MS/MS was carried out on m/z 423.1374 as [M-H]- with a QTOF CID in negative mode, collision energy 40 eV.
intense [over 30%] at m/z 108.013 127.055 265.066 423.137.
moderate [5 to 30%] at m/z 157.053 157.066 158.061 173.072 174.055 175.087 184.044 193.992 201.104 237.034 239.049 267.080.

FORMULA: C23H24N2O4S
SMILES: CCNS(=O)(=O)c1cccc(C(=O)N2CC(OCc3cccc4ccccc34)C2)c1
